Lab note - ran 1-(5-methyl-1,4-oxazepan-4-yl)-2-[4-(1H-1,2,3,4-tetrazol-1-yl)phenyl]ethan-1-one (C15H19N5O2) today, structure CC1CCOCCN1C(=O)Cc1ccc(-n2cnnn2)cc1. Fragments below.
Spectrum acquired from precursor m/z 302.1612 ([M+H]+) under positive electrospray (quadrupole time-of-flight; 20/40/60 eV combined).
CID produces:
79.037: 190 | 104.051: 125 | 116.107: 309 | 131.061: 999 | 132.044: 178 | 134.058: 147 | 187.064: 123 | 302.161: 278
